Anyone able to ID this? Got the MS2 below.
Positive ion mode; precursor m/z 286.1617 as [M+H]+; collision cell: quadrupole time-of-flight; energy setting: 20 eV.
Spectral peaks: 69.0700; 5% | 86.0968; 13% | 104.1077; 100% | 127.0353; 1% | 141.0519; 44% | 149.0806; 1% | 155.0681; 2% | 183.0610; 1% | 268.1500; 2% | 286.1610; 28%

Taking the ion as [M+H]+, the neutral mass is 286.1617 - 1.0073 = 285.1544 Da.
Mass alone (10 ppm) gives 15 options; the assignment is C15H21F2NO2, error +1.4 ppm, RDBE 5.
Going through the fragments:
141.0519 C8H7F2+, loss of C7H15NO2
104.1077 C5H14NO+, loss of C10H8F2O
86.0968 C5H12N+, loss of C10H10F2O2
69.0700 C5H9+, loss of C10H13F2NO2
Substructure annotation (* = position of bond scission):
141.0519 *C(C)c1ccc(F)cc1F
104.1077 *NC(CO)C(C)C
86.0968 *CC(N*)C(C)C
69.0700 *CC(*)C(C)C
Hence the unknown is C(O)C(NC(=O)CC(C)c1ccc(F)cc1F)C(C)C, corresponding to C15H21F2NO2.
